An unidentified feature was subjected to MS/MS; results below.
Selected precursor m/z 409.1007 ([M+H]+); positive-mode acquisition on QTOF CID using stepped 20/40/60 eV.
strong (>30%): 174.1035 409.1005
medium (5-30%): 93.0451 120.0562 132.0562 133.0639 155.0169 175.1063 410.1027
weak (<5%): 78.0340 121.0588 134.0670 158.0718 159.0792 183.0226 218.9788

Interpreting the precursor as [M+H]+ gives M = 409.1007 - 1.0073, i.e. 408.0934 Da.
formula_candidates=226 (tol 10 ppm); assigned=C17H20N4O4S2; error=+2.0 ppm; rdbe=10
Subformula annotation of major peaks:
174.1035 C10H12N3+, loss of C7H9NO4S2
155.0169 C7H7O2S+, loss of C10H14N4O2S
132.0562 C7H6N3+, loss of C10H15NO4S2
120.0562 C6H6N3+, loss of C11H15NO4S2
Structure: CCCC(NS(=O)(=O)c1cccc(S(C)(=O)=O)c1)c1nnc2ccccn12 (C17H20N4O4S2).
